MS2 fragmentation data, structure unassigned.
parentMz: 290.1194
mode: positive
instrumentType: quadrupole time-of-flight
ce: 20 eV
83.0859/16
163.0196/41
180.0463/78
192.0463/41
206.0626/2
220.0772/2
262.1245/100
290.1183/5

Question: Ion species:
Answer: [M+H-H2O]+
Question: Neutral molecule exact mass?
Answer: 307.1220
Question: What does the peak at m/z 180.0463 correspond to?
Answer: C9H7FNO2+
Question: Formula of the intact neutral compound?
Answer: C16H18FNO4
Question: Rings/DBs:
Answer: 8
Question: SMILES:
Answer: CCC(CC)(CNC(=O)c1cc2cccc(F)c2o1)C(=O)O
